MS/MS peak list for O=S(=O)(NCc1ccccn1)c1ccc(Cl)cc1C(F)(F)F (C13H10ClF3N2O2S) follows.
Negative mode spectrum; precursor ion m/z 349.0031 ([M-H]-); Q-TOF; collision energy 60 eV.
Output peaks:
**S [> 30 %]** 178.9881 [C7H3ClF3-]
**M [5–30 %]** 68.9962 [CF3-], 111.0001, 209.0483, 245.0291
**W [≤ 5 %]** 139.0302
CCS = 168.6
